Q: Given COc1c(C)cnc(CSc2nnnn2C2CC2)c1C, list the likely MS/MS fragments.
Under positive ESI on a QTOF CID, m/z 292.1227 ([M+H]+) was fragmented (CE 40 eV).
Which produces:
x <- c(182.0640, 168.0484, 166.0324, 150.0918, 136.0761, 125.0426, 121.0527, 120.0814, 106.0656, 79.0550, 77.0392)
int <- c(1000, 123, 160, 393, 889, 235, 114, 132, 620, 195, 225)
ion <- c("C9H12NOS+", "C8H10NOS+", "C8H8NOS+", "C9H12NO+", "C8H10NO+", NA, NA, "C8H10N+", "C7H8N+", NA, NA)
CCS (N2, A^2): 167.4
